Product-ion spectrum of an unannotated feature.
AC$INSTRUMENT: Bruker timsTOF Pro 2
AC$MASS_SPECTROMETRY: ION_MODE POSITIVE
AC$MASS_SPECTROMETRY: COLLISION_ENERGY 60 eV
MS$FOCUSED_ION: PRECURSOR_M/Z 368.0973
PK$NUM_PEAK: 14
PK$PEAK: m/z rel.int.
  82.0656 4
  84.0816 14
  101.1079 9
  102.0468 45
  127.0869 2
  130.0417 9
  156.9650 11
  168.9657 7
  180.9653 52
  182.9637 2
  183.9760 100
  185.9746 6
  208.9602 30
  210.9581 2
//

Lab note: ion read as [M+H]+, so M = 368.0973 - 1.0073 = 367.0900 Da.
The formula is C16H22BrN3O2 (+1.3 ppm, RDBE 7).
Annotated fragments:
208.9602 C9H6BrO+, loss of C7H17N3O
183.9760 C7H7BrN+, loss of C9H16N2O2
180.9653 C8H6Br+, loss of C8H17N3O2
168.9657 C7H6Br+, loss of C9H17N3O2
156.9650 C6H6Br+, loss of C10H17N3O2
101.1079 C5H13N2+, loss of C11H10BrNO2
84.0816 C5H10N+, loss of C11H13BrN2O2
This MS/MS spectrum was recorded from CC(=O)NC(CC(=O)N1CCC(CN)C1)c1ccc(Br)cc1, which has the formula C16H22BrN3O2.
